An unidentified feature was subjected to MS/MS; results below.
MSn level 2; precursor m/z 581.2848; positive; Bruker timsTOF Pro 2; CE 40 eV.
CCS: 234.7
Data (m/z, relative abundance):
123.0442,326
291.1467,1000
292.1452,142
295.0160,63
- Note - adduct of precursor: [2M+H]+
- Give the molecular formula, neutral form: C14H18N4O3
- Structure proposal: Cc1cc(C(=O)N2CCC(O)(Cn3ccnn3)C2)c(C)o1
